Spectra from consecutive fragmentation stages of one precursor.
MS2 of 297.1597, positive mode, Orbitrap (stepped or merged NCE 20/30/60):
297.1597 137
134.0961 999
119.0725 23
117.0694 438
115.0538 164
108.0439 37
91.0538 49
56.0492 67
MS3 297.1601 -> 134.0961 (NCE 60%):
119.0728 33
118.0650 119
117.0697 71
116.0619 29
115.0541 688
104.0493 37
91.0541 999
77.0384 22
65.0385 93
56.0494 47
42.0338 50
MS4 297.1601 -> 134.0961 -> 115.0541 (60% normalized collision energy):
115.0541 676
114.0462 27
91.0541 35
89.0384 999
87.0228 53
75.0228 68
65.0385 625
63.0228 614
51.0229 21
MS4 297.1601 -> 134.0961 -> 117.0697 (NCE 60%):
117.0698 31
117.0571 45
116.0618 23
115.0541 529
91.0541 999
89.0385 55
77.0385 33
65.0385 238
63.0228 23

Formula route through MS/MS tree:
C18H21N2O2+ -(C9H9NO2)-> C9H12N+ -(H5N)-> C9H7+
C18H21N2O2+ -(C9H9NO2)-> C9H12N+ -(H3N)-> C9H9+
- Which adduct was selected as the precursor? [M+H-H2O]+
- Molecular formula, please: C18H22N2O3
- Structure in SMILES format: CCOc1ccc(NC(=O)NCC(C)(O)c2ccccc2)cc1
- Name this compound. 1-(4-ethoxyphenyl)-3-(2-hydroxy-2-phenylpropyl)urea
